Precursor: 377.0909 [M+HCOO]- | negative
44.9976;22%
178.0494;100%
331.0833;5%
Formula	C17H17ClN2O3
Precursor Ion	C18H18ClN2O5-
Rdbe	10
Smiles	Cc1ccc(N2CC(C(=O)NCc3ccco3)CC2=O)cc1Cl
Instrument	Orbitrap ID-X
Collision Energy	NCE 15
